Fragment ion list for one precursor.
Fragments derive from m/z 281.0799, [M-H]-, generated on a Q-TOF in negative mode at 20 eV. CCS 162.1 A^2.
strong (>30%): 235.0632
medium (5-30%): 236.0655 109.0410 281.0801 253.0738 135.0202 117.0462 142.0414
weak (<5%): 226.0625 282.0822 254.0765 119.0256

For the [M-H]- case the neutral comes to 281.0799 + 1.0073 = 282.0872 Da.
The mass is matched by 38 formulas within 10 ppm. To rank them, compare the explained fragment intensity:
C13H10N6O2 +2.3 ppm, 89%
C9H15FN2O7 +3.0 ppm, 82%
C13H18N2OS2 +4.0 ppm, 78%
C6H15F4N4O2P +1.1 ppm, 74%
C10H11FN6O3 -1.7 ppm, 24%
We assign C13H10N6O2, which fits the MS/MS peaks best (+2.3 ppm; RDBE = 12).
Here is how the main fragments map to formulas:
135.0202 C6H3N2O2-, loss of C7H6N4
109.0410 C5H5N2O-, loss of C8H4N4O
Structural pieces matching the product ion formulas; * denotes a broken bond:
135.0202 *C(=O)Nc1cnccc1O
109.0410 *Nc1cnccc1O
The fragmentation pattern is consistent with O=C(Nc1cnccc1O)c1cccc(-n2cnnn2)c1, formula C13H10N6O2.
